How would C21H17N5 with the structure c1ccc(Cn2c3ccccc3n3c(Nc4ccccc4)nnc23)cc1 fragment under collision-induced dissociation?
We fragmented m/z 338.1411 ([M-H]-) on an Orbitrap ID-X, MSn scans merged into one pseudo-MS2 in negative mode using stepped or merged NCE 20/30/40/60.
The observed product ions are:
247.0864 / 999 = C14H9N5-;
116.0380 / 524;
117.0459 / 178;
142.0412 / 68 = C8H4N3-;
218.0721 / 57;
115.0303 / 37;
338.1417 / 35 = C21H16N5-;
132.0326 / 21
